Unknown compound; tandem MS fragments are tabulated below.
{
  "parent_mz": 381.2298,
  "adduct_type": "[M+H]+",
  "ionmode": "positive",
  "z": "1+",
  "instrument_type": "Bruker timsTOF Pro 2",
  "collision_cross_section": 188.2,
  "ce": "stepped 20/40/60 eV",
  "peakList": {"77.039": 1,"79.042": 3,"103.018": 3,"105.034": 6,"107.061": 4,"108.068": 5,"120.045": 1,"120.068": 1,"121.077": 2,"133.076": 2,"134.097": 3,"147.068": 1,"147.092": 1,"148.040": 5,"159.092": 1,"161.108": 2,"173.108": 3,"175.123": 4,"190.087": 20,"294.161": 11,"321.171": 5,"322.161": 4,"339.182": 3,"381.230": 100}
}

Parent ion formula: C22H29N4O2+
What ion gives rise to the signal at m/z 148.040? C8H6NO2+
Precursor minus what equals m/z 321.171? C3H8O
Provide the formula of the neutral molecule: C22H28N4O2
Calculate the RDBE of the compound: 11
Structure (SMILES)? CC(C)NC(=O)c1ccc(C(=O)NCC2CCN(c3ccncc3)CC2)cc1
Common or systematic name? N1-(propan-2-yl)-N4-{[1-(pyridin-4-yl)piperidin-4-yl]methyl}benzene-1,4-dicarboxamide
